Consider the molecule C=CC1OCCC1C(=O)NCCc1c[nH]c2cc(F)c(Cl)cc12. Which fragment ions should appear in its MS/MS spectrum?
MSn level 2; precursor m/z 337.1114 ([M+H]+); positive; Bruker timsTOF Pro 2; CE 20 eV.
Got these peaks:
{"x": [81.0702, 99.0807, 125.0594, 142.0867, 196.0328, 213.0590, 239.0387, 251.0755, 307.1007, 337.1116], "ab": [0.10, 0.04, 0.03, 0.06, 1.00, 0.03, 0.90, 0.05, 0.04, 0.28], "label": ["C6H9+", "C6H11O+", "C7H9O2+", "C7H12NO2+", "C10H8ClFN+", "C10H11ClFN2+", "C11H9ClFN2O+", "C13H13ClFN2+", "C16H17ClFN2O+", "C17H19ClFN2O2+"]}
CCS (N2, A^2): 171.6
